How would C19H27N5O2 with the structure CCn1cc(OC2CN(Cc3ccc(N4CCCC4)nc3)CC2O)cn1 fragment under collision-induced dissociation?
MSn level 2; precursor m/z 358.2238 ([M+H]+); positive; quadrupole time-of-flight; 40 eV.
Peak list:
- abundant (> 30 %): 163.1234
- less abundant (5–30 %): 161.1079 162.1149 190.1345 230.1658
- low abundance (≤ 5 %): 134.0970 149.1077 358.2250
Ion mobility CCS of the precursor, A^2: 187.0
